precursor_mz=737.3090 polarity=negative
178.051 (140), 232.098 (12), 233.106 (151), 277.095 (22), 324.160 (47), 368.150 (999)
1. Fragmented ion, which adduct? [2M-H]-
2. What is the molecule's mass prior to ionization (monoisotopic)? 369.1576
3. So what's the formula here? C21H23NO5
4. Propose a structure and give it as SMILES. COc1cc(C(=O)N2CCC(C)(C(=O)O)C2)ccc1OCc1ccccc1
5. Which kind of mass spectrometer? Bruker timsTOF Pro 2
6. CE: 20/40/60 eV combined
7. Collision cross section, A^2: 267.9
